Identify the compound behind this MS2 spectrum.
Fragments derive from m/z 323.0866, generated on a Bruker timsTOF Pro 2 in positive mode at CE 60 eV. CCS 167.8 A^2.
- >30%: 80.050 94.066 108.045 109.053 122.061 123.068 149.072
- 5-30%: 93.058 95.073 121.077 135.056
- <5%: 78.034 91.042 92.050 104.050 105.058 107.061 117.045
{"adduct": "[M+H]+", "formula": "C15H15FN2O3S", "smiles": "Cc1cnc2c(c1)N(S(=O)(=O)c1cc(F)ccc1C)CCO2"}
